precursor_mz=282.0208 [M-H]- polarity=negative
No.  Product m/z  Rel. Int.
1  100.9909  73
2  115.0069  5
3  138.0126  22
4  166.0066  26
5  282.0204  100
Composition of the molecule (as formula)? C12H11Cl2N3O. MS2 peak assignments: 166.0066 C8H5ClNO-; 138.0126 C7H5ClN-; 115.0069 C4H4ClN2-; 100.9909 C3H2ClN2-. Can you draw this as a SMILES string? O=C(Cn1cc(Cl)cn1)NCc1ccc(Cl)cc1. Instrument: Bruker timsTOF Pro 2. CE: 20/40/60 eV combined. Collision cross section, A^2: 174.6.
